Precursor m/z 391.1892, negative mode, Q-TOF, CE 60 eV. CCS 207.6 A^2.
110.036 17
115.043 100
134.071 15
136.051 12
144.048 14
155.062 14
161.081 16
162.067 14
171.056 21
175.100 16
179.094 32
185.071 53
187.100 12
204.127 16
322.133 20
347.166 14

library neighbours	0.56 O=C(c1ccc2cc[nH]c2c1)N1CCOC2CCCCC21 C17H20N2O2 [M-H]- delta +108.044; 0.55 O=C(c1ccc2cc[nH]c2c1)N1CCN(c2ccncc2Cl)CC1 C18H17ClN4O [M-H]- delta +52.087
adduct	[M-H]-
candidate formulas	C10H29FN8O5S (-0.2 ppm), C21H24N6O2 (+1.0 ppm), C21H32N2OS2 (+2.2 ppm), C12H27F3N6O5 (-7.7 ppm), C13H25FN8O5 (+8.4 ppm); 86 CHNOPSFCl formulas within 10 ppm
formula	C21H24N6O2
smiles	O=C(c1ccc2cc[nH]c2c1)N1CCN(c2cc(N3CCOCC3)ncn2)CC1
name	6-{4-[6-(morpholin-4-yl)pyrimidin-4-yl]piperazine-1-carbonyl}-1H-indole
